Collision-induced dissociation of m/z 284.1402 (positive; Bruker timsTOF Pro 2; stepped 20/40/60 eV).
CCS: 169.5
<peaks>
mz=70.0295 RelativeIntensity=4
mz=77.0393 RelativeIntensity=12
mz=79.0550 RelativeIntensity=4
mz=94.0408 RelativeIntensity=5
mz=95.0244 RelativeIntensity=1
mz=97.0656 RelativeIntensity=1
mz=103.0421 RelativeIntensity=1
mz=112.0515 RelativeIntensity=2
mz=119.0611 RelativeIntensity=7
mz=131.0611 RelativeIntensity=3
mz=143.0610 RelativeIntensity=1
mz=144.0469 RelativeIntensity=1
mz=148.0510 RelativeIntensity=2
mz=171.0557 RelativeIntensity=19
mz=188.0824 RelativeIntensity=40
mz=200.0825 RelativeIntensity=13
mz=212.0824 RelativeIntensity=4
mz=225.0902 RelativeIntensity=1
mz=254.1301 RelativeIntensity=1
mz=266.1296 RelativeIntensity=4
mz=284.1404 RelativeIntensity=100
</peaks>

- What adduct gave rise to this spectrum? [M+H]+
- State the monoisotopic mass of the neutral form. 283.1321
- What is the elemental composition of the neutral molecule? C16H17N3O2
- Precursor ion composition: C16H18N3O2+
- Best-matching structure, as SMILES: OCC1C2CN(c3nccc(Oc4ccccc4)n3)CC12
